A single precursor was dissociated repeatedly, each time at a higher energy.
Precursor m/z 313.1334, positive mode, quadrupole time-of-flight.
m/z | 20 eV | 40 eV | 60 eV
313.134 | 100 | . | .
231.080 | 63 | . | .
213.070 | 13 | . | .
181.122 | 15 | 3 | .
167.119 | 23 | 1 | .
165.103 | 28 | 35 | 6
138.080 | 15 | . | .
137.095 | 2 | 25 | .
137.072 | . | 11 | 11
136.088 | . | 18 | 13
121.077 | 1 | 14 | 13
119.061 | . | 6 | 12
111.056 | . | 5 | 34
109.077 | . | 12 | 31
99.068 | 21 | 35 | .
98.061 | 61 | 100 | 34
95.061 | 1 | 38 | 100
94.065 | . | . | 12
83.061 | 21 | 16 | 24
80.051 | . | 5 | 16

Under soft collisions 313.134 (C13H21N4O3S+) leads; under hard collisions 95.061 (C5H7N2+) leads.
Adduct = [M+H]+
Fragments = 231.080 C9H15N2O3S+; 213.070 C9H13N2O2S+; 167.119 C9H15N2O+; 165.103 C9H13N2O+; 138.080 C7H10N2O+; 137.072 C7H9N2O+; 136.088 C7H10N3+; 121.077 C7H9N2+
Formula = C13H20N4O3S
Smiles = Cn1cc(C2OCCCC2NS(=O)(=O)CCCC#N)cn1
